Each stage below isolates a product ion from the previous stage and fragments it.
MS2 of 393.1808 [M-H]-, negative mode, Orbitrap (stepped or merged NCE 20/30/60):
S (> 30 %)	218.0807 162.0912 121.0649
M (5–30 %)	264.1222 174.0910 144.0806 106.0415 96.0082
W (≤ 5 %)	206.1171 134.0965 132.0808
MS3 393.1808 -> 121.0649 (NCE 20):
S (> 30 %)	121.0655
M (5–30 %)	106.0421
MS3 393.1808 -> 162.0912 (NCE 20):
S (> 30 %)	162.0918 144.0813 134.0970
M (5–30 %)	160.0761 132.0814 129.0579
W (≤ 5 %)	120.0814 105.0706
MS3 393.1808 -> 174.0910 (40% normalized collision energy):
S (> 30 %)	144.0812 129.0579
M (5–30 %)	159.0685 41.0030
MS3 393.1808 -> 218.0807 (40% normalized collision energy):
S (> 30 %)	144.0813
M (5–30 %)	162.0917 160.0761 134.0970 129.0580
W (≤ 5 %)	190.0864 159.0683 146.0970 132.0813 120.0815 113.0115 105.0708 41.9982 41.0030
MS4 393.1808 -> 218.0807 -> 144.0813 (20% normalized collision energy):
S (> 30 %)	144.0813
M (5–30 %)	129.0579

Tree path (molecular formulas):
C23H25N2O4- -(C15H16N2O3)-> C8H9O-
C23H25N2O4- -(C13H13NO3)-> C10H12NO-
C23H25N2O4- -(C12H13NO3)-> C11H12NO-
C23H25N2O4- -(C11H13NO)-> C12H12NO3- -(C2H2O3)-> C10H10N-
- Molecular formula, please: C23H26N2O4
- SMILES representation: CCOC(=O)C(Cc1c[nH]c2ccccc12)NC(=O)COc1ccc(CC)cc1
